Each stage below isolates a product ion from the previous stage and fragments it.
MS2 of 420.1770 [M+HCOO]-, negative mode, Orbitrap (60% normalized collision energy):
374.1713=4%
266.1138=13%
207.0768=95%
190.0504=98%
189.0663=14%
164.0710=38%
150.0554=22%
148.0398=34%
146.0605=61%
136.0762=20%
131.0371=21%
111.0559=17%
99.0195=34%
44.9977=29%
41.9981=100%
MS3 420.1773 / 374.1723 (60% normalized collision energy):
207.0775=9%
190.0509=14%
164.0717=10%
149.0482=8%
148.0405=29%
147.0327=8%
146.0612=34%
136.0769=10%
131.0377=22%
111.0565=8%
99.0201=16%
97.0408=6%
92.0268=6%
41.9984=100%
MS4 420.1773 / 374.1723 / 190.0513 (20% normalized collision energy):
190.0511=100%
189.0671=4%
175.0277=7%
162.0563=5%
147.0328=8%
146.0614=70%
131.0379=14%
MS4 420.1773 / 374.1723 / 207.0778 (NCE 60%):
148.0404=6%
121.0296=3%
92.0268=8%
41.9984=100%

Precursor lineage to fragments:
C20H26N3O7-, minus CH2O2 gives C19H24N3O5-, minus C9H16N2O2 gives C10H8NO3-
C20H26N3O7-, minus CH2O2 gives C19H24N3O5-, minus C9H13NO2 gives C10H11N2O3-
Formula	C19H25N3O5
Smiles	COc1cccc(C(=O)NCC(=O)NC2CCC(=O)NC2C2CCCO2)c1
